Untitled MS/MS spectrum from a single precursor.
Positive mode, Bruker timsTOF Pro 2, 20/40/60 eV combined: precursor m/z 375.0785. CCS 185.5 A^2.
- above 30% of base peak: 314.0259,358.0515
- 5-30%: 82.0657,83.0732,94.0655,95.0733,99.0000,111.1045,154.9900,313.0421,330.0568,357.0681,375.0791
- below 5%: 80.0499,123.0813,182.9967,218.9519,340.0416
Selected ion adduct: [M+H]+. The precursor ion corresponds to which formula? C15H20ClN2O5S+. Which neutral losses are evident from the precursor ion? H3N (ammonia) to 358.0515, H2O (water) to 357.0681. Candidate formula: C15H19ClN2O5S. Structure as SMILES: NC(=O)CC1CCCN(S(=O)(=O)c2ccc(C(=O)O)c(Cl)c2)CC1. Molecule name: 4-{[4-(carbamoylmethyl)azepan-1-yl]sulfonyl}-2-chlorobenzoic acid.
